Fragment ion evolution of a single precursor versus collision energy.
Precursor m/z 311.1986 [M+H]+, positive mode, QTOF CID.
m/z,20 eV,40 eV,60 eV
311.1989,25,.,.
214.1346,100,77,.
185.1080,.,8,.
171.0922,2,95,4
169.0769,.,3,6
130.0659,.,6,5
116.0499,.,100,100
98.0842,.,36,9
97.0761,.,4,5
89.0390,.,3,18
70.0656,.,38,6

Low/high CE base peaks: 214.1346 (C13H16N3+) / 116.0499 (C8H6N+).
Q: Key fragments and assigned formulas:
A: 214.1346 C13H16N3+; 171.0922 C11H11N2+; 116.0499 C8H6N+; 98.0842 C5H10N2+; 89.0390 C7H5+; 70.0656 C4H8N+
Q: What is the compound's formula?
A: C17H22N6
Q: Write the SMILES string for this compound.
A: C1CN(Cc2nnc(C)n2C)CCN1Cc1ccc(C#N)cc1
